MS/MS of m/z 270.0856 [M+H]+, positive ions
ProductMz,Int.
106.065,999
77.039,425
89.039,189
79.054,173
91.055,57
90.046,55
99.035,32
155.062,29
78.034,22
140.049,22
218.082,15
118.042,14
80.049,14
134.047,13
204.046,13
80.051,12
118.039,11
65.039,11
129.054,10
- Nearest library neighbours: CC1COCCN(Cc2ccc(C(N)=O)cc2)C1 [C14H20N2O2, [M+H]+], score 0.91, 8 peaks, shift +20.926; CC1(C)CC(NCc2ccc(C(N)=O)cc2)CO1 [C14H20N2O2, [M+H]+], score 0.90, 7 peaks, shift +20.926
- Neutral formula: C12H10F3N3O
- Can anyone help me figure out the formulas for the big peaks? 106.065 C7H8N+; 99.035 C4H4FN2+; 89.039 C7H5+; 79.054 C6H7+; 77.039 C6H5+
- Suggested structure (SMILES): NC(=O)c1ccc(Cn2ccc(C(F)(F)F)n2)cc1
- Exam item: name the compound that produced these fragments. 4-{[3-(trifluoromethyl)-1H-pyrazol-1-yl]methyl}benzamide
- Instrument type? Bruker timsTOF Pro 2
- Energy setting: 60 eV
- Collision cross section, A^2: 161.0
